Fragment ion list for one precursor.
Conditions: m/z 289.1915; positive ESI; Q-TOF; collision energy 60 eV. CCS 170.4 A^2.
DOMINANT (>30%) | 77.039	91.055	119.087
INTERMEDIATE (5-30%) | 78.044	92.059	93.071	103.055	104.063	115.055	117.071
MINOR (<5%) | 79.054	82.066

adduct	[M+H]+
formula	C17H24N2O2
smiles	CCc1ccccc1CNC(=O)NCC1CC2CCC1O2
name	1-[(2-ethylphenyl)methyl]-3-({7-oxabicyclo[2.2.1]heptan-2-yl}methyl)urea
